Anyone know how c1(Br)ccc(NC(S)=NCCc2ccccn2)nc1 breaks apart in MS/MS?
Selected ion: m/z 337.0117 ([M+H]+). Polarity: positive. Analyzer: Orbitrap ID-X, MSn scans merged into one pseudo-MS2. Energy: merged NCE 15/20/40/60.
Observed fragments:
strong (>30%): 106.065 123.092 173.955 214.927
medium (5-30%): 51.023 76.018 78.034 94.065 96.044 155.944 165.048
weak (<5%): 93.057
